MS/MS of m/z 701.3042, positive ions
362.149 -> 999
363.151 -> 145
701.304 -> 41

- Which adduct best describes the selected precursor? [2M+Na]+
- MolecularFormula: C19H21N3O3
- Instrument: Bruker timsTOF Pro 2
- Collision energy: stepped 20/40/60 eV
- CCS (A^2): 264.9
